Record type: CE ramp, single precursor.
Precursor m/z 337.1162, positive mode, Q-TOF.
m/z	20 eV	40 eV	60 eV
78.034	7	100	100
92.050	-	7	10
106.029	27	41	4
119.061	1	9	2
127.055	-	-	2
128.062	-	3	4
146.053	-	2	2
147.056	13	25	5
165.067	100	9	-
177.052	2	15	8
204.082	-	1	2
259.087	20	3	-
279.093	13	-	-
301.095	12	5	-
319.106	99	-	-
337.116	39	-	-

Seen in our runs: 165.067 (C8H9N2O2+) tops the low-energy scan, 78.034 (C5H4N+) tops the high-energy scan.
So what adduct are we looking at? [M+H]+
Which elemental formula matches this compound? C17H15F3N2O2
SMILES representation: O=C(c1ccccn1)N1CC(O)CC1c1ccccc1C(F)(F)F
